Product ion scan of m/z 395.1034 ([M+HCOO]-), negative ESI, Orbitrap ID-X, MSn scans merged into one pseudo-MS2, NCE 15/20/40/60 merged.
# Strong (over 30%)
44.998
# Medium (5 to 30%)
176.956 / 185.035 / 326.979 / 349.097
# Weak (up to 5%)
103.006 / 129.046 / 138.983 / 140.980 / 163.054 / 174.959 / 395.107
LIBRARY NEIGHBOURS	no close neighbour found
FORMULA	C15H18N4O4S
FRAGMENTS	349.097 C15H17N4O4S-; 185.035 C10H5N2O2-; 163.054 C5H11N2O2S-
NEUTRAL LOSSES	CH2O2 (formic acid from the adduct) to 349.097
SMILES	CS(=O)(=O)N1CCN(C(=O)Cn2c(=O)cnc3ccccc32)CC1
